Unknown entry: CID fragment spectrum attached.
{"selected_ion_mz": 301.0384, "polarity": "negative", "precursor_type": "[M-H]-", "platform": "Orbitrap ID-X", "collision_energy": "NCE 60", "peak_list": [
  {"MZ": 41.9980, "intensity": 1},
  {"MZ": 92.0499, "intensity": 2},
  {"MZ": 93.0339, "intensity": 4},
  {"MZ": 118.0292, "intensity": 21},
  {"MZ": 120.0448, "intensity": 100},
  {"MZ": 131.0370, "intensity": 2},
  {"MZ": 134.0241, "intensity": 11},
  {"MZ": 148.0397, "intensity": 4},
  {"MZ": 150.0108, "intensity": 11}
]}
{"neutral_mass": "302.0458", "precursor_ion": "C15H10ClN2O3-", "fragments": "148.0397 C8H6NO2-, 134.0241 C7H4NO2-, 120.0448 C7H6NO-, 118.0292 C7H4NO-", "formula": "C15H11ClN2O3", "rdbe": "11", "class": "Organoheterocyclic compounds > Benzoxazoles", "groups": "amide, benzene ring, aryl chloride", "name": "N-(4-Chloro-phenyl)-2-(2-oxo-benzooxazol-3-yl)-acetamide", "smiles": "O=C(Cn1c(=O)oc2ccccc21)Nc1ccc(Cl)cc1"}
